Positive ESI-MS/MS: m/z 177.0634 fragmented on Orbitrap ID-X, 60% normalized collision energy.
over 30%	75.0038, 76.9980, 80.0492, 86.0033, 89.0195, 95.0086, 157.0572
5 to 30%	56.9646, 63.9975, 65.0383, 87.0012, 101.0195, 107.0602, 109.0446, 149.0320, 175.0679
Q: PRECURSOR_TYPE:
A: [M+Na]+
Q: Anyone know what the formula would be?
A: C7H10N2O2
Q: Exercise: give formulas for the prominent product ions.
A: 149.0320 C5H6N2NaO2+, 107.0602 C6H7N2+, 80.0492 C5H6N+
Q: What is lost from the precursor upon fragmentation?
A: C2H4 (ethylene) to 149.0320
Q: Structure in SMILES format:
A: CCc1cc(C(=O)O)nn1C
